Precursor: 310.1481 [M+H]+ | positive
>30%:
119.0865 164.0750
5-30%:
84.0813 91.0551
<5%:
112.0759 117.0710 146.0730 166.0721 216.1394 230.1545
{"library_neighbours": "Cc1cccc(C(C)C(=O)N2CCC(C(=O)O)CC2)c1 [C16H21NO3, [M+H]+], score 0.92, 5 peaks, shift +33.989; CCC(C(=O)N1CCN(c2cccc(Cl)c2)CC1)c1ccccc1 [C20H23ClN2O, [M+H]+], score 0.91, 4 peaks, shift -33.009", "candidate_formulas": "C9H23N7OS2 (+0.9 ppm), C16H23NO3S (+3.1 ppm), C8H20ClN9O2 (-6.6 ppm), C13H21F2NO5 (+6.6 ppm); 24 CHNOPSFCl formulas within 10 ppm", "formula": "C16H23NO3S", "precursor_ion": "C16H24NO3S+", "fragments": "164.0750 C6H14NO2S+; 119.0865 C9H11+; 117.0710 C9H9+; 91.0551 C7H7+; 84.0813 C5H10N+", "diagnostic_ions": "91.0551 = benzyl/tropylium", "groups": "amide, sulfone, benzene ring, pyrrolidine", "smiles": "CCc1cccc(CC(=O)N2CCC(CS(C)(=O)=O)C2)c1", "instrument": "Bruker timsTOF Pro 2", "collision_energy": "40 eV", "ccs": "171.9"}
